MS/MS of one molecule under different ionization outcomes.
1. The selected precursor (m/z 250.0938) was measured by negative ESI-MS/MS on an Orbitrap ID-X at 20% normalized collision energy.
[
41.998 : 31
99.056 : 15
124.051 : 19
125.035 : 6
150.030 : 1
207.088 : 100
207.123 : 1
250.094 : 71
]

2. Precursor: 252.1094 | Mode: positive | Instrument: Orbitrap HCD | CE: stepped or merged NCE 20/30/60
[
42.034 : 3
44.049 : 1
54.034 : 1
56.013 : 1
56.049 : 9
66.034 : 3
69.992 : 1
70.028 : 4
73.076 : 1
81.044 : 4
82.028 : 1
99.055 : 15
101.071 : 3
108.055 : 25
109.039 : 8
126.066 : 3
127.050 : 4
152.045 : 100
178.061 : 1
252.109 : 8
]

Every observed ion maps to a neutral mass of 251.1011 from 250.0938 as [M-H]-, 251.1021 from 252.1094 as [M+H]+.
formula	C10H13N5O3
fragments	from the [M-H]- precursor, 207.088 C9H11N4O2-, 125.035 C5H5N2O2-, 124.051 C5H6N3O-, 99.056 C4H7N2O-, 41.998 CNO-
smiles	COc1nccc(NC(=O)N2CCNC(=O)C2)n1
